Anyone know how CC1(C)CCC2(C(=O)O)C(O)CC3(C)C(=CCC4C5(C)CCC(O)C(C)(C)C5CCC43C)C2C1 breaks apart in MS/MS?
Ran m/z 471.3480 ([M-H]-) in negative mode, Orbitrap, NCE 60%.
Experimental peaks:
60.9928:11
391.2985:17
407.3304:100 <C29H43O->
